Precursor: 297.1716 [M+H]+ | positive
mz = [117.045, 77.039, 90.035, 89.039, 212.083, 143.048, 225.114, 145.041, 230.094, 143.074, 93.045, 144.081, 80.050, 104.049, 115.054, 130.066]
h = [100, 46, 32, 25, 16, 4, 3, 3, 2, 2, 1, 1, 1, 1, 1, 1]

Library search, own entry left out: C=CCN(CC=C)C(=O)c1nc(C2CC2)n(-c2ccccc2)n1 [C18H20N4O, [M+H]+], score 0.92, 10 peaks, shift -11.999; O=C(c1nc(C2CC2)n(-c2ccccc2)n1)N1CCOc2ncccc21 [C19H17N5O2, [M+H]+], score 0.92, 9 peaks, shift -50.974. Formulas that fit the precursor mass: C17H20N4O (+2.1 ppm), C12H20F4N4 (+6.5 ppm), C13H26ClFN2O2 (-8.0 ppm), C11H25ClN4O3 (+9.5 ppm); 20 CHNOPSFCl formulas within 10 ppm. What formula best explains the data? C17H20N4O. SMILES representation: C1CC1c1nc(C(=O)N(C)CC2CC2)nn1-c1ccccc1. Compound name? 5-cyclopropyl-N-(cyclopropylmethyl)-N-methyl-1-phenyl-1H-1,2,4-triazole-3-carboxamide. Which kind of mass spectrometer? Bruker timsTOF Pro 2. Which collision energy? 60 eV. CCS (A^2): 173.8.
